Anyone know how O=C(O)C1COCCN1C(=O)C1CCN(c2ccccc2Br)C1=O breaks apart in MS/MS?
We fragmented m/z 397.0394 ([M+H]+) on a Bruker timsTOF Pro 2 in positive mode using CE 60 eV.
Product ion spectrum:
big peaks (>30%)	130.0664
mid-size peaks (5-30%)	77.0391 / 86.0623 / 104.0502 / 104.0630 / 159.0670 / 159.0887 / 181.9565 / 181.9628 / 209.9573 / 209.9890 / 237.9866
Ion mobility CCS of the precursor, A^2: 178.3
